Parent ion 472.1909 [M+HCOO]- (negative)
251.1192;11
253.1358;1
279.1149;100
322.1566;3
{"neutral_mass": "427.1930", "candidate_formulas": "C23H29N3O3S (-0.6 ppm), C14H28F2N7O4P (+4.3 ppm), C15H27F6N3O4 (+5.0 ppm); 122 CHNOPSFCl formulas within 10 ppm", "formula": "C23H29N3O3S", "fragments": "322.1566 C19H20N3O2-; 279.1149 C17H15N2O2-; 251.1192 C16H15N2O-", "rdbe": "11", "smiles": "Cc1ccc(CNC(=O)c2cccc(CNC(=O)N3CCS(=O)CC(C)C3)c2)cc1", "instrument": "Bruker timsTOF Pro 2", "collision_energy": "40 eV", "ccs": "208.5"}
